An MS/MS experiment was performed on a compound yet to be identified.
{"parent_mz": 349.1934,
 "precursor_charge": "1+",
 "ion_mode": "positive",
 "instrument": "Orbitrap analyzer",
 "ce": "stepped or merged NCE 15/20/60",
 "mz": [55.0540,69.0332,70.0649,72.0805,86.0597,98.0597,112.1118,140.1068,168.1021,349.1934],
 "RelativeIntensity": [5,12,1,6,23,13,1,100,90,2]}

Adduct [M+H]+ -> M = 349.1934 - 1.0073 = 348.1861 Da
Taking C19H25FN2O3 from the 23 candidates at 5 ppm (+3.5 ppm error, RDBE 8).
Candidate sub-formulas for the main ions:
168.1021 C9H14NO2+, loss of C10H12FNO
140.1068 C8H14NO+, loss of C11H12FNO2
98.0597 C5H8NO+, loss of C14H18FNO2
86.0597 C4H8NO+, loss of C15H18FNO2
72.0805 C4H10N+, loss of C15H16FNO3; valine immonium
69.0332 C4H5O+, loss of C15H21FN2O2
55.0540 C4H7+, loss of C15H19FN2O3
Cleaved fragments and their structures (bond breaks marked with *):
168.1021 *C(=O)C(C(C)C)N1CCCC1=O
140.1068 *C(C(C)C)N1CCCC1=O
98.0597 *C(*)N1CCCC1=O
86.0597 *N1CCCC1=O
Hence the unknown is CC(C)C(C(=O)N1CCOC(c2cccc(F)c2)C1)N1CCCC1=O, corresponding to C19H25FN2O3.
Note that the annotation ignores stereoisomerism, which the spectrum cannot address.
